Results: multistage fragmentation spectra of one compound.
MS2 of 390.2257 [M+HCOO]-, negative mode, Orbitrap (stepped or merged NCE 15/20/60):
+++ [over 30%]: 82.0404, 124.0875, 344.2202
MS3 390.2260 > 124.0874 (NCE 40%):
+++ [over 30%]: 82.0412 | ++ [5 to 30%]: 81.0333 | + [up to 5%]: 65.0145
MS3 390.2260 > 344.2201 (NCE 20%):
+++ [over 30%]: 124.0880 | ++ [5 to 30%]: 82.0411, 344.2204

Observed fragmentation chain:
C18H28N7O3- -(C12H18N4O3)-> C6H10N3-
C18H28N7O3- -(CH2O2)-> C17H26N7O-
Formula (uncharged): C17H27N7O. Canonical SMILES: CCCn1nccc1NC(=O)NC1CCCN(c2cc(C)nn2C)C1.
